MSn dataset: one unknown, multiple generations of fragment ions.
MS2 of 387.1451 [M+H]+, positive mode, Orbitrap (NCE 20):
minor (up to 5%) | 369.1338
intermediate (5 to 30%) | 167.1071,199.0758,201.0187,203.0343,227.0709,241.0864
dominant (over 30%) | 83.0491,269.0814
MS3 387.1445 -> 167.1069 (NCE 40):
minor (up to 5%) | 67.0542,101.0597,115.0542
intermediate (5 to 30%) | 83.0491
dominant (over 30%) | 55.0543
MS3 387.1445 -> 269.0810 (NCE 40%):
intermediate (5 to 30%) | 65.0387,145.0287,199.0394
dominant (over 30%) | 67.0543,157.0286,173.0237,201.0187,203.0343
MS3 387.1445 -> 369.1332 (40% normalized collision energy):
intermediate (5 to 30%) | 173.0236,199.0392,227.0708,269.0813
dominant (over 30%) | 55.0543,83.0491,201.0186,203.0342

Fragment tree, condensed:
C21H23O7+ -(C11H8O5)-> C10H15O2+
C21H23O7+ -(C5H10O3)-> C16H13O4+
C21H23O7+ -(H2O)-> C21H21O6+
Q: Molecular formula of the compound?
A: C21H22O7
Q: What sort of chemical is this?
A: Phenylpropanoids and polyketides > Coumarins and derivatives > Furanocoumarins
Q: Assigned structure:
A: c12occc1cc1ccc(=O)oc1c2OCC(OC(=O)C(C)=CC)C(C)(C)O
Q: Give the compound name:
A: Tomasin
